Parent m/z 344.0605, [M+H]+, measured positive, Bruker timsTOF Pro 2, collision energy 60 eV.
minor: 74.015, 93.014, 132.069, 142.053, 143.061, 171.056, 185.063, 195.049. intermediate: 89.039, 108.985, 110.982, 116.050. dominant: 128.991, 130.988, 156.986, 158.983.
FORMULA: C17H11ClFN3O2
NAME: 5-chloro-2-fluoro-N-[3-(pyrazin-2-yloxy)phenyl]benzamide
SMILES: O=C(Nc1cccc(Oc2cnccn2)c1)c1cc(Cl)ccc1F
